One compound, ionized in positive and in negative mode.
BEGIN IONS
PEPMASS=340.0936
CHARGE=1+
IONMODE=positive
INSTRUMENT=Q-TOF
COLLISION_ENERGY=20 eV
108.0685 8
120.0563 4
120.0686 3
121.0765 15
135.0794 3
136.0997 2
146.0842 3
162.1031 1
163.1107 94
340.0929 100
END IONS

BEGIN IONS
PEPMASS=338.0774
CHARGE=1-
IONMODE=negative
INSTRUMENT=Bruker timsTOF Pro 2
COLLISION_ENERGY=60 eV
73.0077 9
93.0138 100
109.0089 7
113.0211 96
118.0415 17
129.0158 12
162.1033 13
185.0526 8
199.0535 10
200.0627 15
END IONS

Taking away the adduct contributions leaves 339.0863 from 340.0936 as [M+H]+, 339.0847 from 338.0774 as [M-H]-.
{"formula": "C15H15F2N3O2S", "fragments": "from the [M-H]- precursor, 162.1033 C9H12N3-, 118.0415 C6H4N3-, 113.0211 C6H3F2-, 93.0138 C6H2F-, 73.0077 C6H-", "smiles": "O=S(=O)(Nc1cccnc1N1CCCC1)c1cc(F)ccc1F"}
